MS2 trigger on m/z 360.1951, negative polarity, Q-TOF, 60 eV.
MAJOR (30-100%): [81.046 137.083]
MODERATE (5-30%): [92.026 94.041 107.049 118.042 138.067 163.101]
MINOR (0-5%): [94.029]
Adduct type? [M-H]-
Enter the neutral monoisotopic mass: 361.2026
Which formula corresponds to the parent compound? C17H24FN7O
Annotate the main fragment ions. 138.067 C6H8N3O-, 137.083 C6H9N4-, 94.041 C4H4N3-, 81.046 C4H5N2-
Substructure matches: amide, pyrrolidine, imidazole, pyrimidine
Annotation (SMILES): Cc1nc(C(=O)N(C)CC2CC(F)CN2c2ccnc(N(C)C)n2)c[nH]1
